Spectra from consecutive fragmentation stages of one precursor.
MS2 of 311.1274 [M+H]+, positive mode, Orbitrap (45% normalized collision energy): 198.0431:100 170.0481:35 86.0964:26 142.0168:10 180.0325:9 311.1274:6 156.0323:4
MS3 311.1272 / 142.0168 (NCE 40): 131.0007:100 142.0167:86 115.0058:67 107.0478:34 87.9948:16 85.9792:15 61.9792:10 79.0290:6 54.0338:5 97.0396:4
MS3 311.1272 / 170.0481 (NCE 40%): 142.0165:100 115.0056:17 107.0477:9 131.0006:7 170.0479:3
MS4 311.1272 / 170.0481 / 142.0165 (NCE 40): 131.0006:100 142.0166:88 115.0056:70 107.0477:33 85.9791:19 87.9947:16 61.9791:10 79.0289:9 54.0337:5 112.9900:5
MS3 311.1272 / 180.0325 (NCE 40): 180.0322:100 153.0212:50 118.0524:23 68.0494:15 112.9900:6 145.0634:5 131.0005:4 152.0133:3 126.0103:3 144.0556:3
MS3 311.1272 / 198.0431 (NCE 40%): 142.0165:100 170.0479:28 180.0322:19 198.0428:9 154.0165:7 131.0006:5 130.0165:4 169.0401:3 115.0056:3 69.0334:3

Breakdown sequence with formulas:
C14H20ClN4O2+, minus C9H15NO2 gives C5H5ClN3+
C14H20ClN4O2+, minus C7H11NO2 gives C7H9ClN3+, minus C2H4 gives C5H5ClN3+
C14H20ClN4O2+, minus C6H13NO2 gives C8H7ClN3+
C14H20ClN4O2+, minus C6H11NO gives C8H9ClN3O+
FORMULA	C14H19ClN4O2
SMILES	C1(C(=O)N2CCCCC2)CN(c2ncc(Cl)cn2)CCO1
